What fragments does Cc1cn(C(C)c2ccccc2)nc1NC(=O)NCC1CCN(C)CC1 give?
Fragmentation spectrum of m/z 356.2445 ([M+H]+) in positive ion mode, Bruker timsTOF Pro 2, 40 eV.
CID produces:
INTENSE, above 30% of base peak: 105.070 [C8H9+]	124.051 [C5H6N3O+] | MODERATE, 5-30%: 98.072 [C4H8N3+]	112.112 [C7H14N+]	155.118 [C8H15N2O+] | FAINT, below 5%: 77.039 [C6H5+]	79.054 [C6H7+]	103.054 [C8H7+]	129.139 [C7H17N2+]
